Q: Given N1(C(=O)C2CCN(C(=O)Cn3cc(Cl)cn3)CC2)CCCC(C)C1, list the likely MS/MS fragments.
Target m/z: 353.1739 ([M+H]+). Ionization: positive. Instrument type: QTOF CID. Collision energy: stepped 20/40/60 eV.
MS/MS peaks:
+++ [above 30% of base peak]: 353.1747 [C17H26ClN4O2+],115.0062 [C4H4ClN2+],100.1125 [C6H14N+] | ++ [5-30%]: 254.0698 [C11H13ClN3O2+],226.0749 [C10H13ClN3O+],172.0276 [C6H7ClN3O+],112.0763 [C6H10NO+],96.0814 [C6H10N+],84.0812 [C5H10N+] | + [below 5%]: 194.1544 [C12H20NO+],193.1710 [C12H21N2+],82.0654 [C5H8N+]
